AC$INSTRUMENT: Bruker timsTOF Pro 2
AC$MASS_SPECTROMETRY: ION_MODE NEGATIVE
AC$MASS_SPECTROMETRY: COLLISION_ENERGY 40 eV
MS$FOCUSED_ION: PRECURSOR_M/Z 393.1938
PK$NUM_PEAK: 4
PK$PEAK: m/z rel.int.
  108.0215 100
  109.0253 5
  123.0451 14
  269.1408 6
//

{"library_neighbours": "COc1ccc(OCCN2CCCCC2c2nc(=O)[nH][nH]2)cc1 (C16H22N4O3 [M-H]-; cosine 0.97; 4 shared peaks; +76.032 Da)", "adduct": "[M-H]-", "candidate_formulas": "C22H26N4O3 (+1.5 ppm), C16H30F4O6 (+8.2 ppm), C18H22N10O (+8.3 ppm), C18H30N6S2 (+9.5 ppm); 71 CHNOPSFCl formulas within 10 ppm", "formula": "C22H26N4O3", "fragments": "269.1408 C15H17N4O-, 123.0451 C7H7O2-", "smiles": "COc1ccc(OCCNC(=O)c2cc(C3CC3)nc3c2cnn3C(C)C)cc1", "name": "6-cyclopropyl-N-[2-(4-methoxyphenoxy)ethyl]-1-(propan-2-yl)-1H-pyrazolo[3,4-b]pyridine-4-carboxamide"}
